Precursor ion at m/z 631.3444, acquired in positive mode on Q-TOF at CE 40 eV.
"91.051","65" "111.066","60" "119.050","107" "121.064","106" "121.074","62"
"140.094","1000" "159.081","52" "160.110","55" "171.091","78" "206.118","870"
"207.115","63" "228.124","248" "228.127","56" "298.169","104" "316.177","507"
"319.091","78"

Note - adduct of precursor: [2M+H]+
So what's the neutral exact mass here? 315.1695
Formula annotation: C16H21N5O2
Note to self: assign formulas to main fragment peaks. 316.177 C16H22N5O2+, 298.169 C16H20N5O+, 206.118 C12H16NO2+, 160.110 C11H14N+, 159.081 C11H11O+, 140.094 C5H10N5+, 111.066 C4H7N4+
Predicted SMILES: CC(C)(C(=O)O)C(NCc1nnnn1C1CC1)c1ccccc1
